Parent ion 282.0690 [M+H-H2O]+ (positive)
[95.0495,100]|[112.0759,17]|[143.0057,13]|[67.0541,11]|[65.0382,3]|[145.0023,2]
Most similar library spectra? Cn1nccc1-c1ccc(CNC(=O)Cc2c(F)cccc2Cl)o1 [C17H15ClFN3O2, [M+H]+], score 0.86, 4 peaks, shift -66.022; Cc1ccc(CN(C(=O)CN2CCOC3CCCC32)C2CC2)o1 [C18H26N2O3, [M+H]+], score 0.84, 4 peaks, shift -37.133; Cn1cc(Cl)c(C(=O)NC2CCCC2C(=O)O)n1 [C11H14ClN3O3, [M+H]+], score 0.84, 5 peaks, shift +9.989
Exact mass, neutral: 299.0724
Give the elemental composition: C14H15ClFNO3
Label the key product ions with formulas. 143.0057 C7H5ClF+, 112.0759 C6H10NO+, 95.0495 C6H7O+, 67.0541 C5H7+
RDB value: 7
Suggested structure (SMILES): O=C(Cc1ccc(F)cc1Cl)NC1CCCC1C(=O)O
MS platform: Bruker timsTOF Pro 2
CE: 40 eV
CCS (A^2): 157.8
